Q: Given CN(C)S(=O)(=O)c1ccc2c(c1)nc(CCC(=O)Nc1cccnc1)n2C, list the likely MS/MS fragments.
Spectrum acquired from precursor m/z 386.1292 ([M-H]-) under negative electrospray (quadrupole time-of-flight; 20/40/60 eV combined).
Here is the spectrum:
93.047	34
142.053	2
156.069	13
184.065	6
238.065	5
250.066	5
264.083	8
278.118	14
292.077	11
386.131	100
Collision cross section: 195.3
